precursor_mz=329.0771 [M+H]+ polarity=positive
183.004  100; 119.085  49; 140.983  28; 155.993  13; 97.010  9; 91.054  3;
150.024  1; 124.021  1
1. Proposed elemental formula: C17H16N2OS2
2. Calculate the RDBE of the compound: 11
3. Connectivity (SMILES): Cc1ccc(CC(=O)Nc2nc(-c3cccs3)cs2)c(C)c1
4. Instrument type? Orbitrap ID-X
5. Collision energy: NCE 60%
